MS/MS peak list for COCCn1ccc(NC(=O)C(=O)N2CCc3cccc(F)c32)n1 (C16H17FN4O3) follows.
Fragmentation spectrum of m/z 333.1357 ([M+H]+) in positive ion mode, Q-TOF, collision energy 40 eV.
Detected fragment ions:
strong (>30%): 136.0511 [C6H6N3O+] 168.0773 [C7H10N3O2+]
medium (5-30%): 138.0719 [C8H9FN+] 110.0355
weak (<5%): 108.0563 81.0456 118.0406 146.0406 [C9H5FN+] 164.0517 [C9H7FNO+]
